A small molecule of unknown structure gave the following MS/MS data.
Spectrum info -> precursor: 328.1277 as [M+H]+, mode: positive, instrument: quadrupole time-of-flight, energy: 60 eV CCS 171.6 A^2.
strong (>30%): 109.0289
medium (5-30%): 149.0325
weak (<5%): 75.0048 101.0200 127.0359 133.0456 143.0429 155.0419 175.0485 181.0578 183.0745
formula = C15H16F3N3O2
smiles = FC(F)(F)c1cc(C2CCCN(C(=O)c3ccc(C)o3)C2)n[nH]1
